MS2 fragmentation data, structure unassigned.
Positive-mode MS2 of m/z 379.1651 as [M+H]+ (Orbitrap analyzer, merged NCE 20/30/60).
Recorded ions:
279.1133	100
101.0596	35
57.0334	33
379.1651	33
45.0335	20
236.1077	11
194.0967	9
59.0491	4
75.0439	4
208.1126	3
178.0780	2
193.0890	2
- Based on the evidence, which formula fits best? C22H22N2O4
- Which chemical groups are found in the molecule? benzene ring; pyrimidine; alkyne
- Enter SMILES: c1c(C#CC2CC2)ccc2c1CCn1c-2cc(OCC2COCCO2)nc1=O
